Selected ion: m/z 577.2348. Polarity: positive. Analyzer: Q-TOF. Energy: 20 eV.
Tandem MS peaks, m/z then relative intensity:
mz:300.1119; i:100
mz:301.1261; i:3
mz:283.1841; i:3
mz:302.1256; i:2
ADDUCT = [2M+Na]+
FORMULA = C14H16FN3O2
PRECURSOR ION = C28H32F2N6NaO4+
FRAGMENTS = 300.1119 C14H16FN3NaO2+
